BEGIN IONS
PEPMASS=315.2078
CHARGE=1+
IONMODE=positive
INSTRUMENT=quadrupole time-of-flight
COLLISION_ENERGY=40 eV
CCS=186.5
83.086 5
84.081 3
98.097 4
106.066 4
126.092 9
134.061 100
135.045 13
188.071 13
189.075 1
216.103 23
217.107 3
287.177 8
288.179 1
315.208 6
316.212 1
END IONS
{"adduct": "[M+H]+", "neutral_mass": "314.1994", "precursor_ion": "C19H27N2O2+", "neutral_losses": "C2H4 (ethylene) to 287.177", "diagnostic_ions": "84.081 = tetrahydropyridinium (piperidine type)", "formula": "C19H26N2O2", "rdbe": "8", "groups": "amide, benzene ring, piperidine", "smiles": "Cc1cc(C(=O)N2CCCC(C)C2)ccc1NC(=O)C1CCC1"}
